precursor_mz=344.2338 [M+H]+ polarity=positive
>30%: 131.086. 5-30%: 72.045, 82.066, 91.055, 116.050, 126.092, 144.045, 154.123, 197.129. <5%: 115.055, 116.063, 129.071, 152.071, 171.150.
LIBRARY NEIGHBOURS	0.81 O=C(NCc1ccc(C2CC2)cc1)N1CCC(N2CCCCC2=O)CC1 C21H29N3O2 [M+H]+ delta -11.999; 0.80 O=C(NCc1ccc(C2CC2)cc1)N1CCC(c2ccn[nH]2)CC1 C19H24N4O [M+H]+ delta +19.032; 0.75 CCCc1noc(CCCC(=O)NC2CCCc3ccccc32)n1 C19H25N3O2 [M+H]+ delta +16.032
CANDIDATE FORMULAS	C13H29N9S (-0.4 ppm), C11H31FN7O2P (+1.3 ppm), C20H29N3O2 (+1.6 ppm), C14H31F2N3O4 (-5.1 ppm), C12H30FN5O5 (+10.0 ppm); 21 CHNOPSFCl formulas within 10 ppm
FORMULA	C20H29N3O2
SMILES	CN(C)C(=O)CC1CCN(C(=O)NCc2ccc3c(c2)CCC3)CC1
INSTRUMENT	Bruker timsTOF Pro 2
COLLISION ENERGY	40 eV
CCS	182.4
